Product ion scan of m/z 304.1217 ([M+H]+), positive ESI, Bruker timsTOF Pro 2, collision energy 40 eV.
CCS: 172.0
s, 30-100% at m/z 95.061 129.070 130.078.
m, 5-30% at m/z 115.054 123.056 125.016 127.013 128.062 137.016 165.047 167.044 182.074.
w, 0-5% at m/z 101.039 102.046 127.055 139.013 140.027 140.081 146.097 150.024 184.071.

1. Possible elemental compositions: C16H18ClN3O (+1.9 ppm), C10H22FNO6S (-2.5 ppm), C14H17N5OS (-3.2 ppm); 38 CHNOPSFCl formulas within 10 ppm
2. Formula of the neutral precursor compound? C16H18ClN3O
3. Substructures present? amide, benzene ring, pyrazole, aryl chloride
4. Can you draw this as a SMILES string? Cc1cc(CC(=O)NCC2(c3ccccc3Cl)CC2)n[nH]1
